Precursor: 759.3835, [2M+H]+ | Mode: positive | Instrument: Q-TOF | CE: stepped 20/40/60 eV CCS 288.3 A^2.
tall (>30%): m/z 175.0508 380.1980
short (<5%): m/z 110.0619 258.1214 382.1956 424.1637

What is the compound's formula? C22H25N3O3. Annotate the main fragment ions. 380.1980 C22H26N3O3+, 175.0508 C9H7N2O2+. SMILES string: Cc1cccc(C)c1OC1CCN(C(=O)c2ccc3c(c2)[nH]c(=O)n3C)CC1. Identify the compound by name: 5-[4-(2,6-dimethylphenoxy)piperidine-1-carbonyl]-1-methyl-2,3-dihydro-1H-1,3-benzodiazol-2-one.
